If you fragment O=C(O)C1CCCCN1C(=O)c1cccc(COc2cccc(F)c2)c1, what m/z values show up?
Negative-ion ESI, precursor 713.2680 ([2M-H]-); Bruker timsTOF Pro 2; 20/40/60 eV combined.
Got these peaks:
ms2 <- data.frame(mz = c(111.025, 216.102, 356.130),
  rel_int = c(14, 2, 100),
  annotation = c("C6H4FO-", "C13H14NO2-", "C20H19FNO4-"))
Ion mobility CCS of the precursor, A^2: 259.7
